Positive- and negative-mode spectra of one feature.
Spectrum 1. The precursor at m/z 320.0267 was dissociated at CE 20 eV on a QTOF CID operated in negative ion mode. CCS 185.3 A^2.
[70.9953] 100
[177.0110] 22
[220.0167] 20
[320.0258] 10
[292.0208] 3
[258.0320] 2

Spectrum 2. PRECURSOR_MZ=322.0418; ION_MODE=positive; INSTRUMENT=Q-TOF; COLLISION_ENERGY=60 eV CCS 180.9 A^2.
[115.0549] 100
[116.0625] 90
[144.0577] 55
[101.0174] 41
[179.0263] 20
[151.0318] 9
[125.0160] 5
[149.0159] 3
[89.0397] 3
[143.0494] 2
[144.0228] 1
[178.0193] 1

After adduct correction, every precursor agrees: 321.0340 from 320.0267 as [M-H]-, 321.0345 from 322.0418 as [M+H]+.
- Give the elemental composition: C14H12ClN3O2S
- Fragment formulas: from the [M+H]+ precursor, 179.0263 C10H8ClO+, 125.0160 C7H6Cl+, 116.0625 C9H8+, 115.0549 C9H7+, 101.0174 C3H5N2S+
- Identify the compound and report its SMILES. Cc1nnsc1C(=O)NC(C)c1cc2cc(Cl)ccc2o1
